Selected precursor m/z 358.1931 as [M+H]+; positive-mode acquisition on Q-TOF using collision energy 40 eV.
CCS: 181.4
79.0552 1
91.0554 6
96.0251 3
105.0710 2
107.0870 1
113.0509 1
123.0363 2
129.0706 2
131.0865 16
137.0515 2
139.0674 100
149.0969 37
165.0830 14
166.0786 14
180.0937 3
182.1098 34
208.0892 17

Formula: C20H24FN3O2
Groups: amide, alcohol, benzene ring, pyridine, piperazine, aryl fluoride
Smiles: CC(c1ccccc1)C(C)(O)C(=O)N1CCN(c2ccc(F)cn2)CC1
